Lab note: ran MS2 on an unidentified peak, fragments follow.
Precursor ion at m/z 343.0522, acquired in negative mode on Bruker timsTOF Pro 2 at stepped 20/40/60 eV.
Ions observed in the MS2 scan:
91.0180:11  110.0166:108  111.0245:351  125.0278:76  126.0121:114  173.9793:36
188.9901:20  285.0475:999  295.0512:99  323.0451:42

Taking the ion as [M-H]-, the neutral mass is 343.0522 + 1.0073 = 344.0595 Da.
Within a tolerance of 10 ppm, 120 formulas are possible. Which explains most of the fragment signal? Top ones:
C14H17ClN2O4S -0.8 ppm, 98%
C11H11F2N6O3P -1.0 ppm, 100%
C12H13FN4O5S +1.2 ppm, 100%
C12H11ClF2N6O2 -1.5 ppm, 100%
C11H12N4O9 -2.8 ppm, 98%
C11H11F2N6O3P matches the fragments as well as C12H13FN4O5S; still, the formula is C12H13FN4O5S (+1.2 ppm, RDBE 8).
So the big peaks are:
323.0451 C12H11N4O5S-, loss of hydrogen fluoride (FH)
295.0512 C11H11N4O4S-, loss of CHFO
285.0475 C10H10FN4O3S-, loss of C2H2O2
Output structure Cn1ncnc1CNS(=O)(=O)c1ccc(OCC(=O)O)c(F)c1, formula C12H13FN4O5S.
